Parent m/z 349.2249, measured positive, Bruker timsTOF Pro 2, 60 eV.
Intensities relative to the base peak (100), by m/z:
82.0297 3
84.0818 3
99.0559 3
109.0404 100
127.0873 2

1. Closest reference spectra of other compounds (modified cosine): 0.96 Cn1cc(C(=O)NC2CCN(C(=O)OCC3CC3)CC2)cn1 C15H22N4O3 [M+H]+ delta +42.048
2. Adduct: [M+H]+
3. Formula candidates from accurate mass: C18H28N4O3 (+4.3 ppm), C15H29F5N2O (-6.8 ppm), C23H28N2O (-7.3 ppm); 21 CHNOPSFCl formulas within 10 ppm
4. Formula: C18H28N4O3
5. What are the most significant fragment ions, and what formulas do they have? 109.0404 C5H5N2O+
6. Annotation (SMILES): Cn1cc(C(=O)NC2CCN(C(=O)OCC3CCCCC3)CC2)cn1
